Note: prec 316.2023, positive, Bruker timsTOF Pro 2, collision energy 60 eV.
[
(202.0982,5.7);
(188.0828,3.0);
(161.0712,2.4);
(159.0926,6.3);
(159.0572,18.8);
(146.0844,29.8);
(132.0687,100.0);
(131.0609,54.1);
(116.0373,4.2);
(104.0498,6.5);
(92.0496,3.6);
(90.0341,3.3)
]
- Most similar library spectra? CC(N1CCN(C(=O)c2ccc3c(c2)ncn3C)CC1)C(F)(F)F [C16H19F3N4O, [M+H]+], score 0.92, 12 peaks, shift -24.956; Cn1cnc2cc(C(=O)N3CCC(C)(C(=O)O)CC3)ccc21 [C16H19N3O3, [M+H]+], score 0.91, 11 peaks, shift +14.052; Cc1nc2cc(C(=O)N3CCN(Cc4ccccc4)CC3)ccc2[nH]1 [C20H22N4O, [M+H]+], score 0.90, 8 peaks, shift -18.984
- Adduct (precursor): [M+H]+
- Assigned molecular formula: C18H25N3O2
- What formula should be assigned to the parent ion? C18H26N3O2+
- Elucidated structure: CC(C)CC1CCOCCN1C(=O)c1ccc2c(c1)ncn2C
- Name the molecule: 1-methyl-5-[5-(2-methylpropyl)-1,4-oxazepane-4-carbonyl]-1H-1,3-benzodiazole
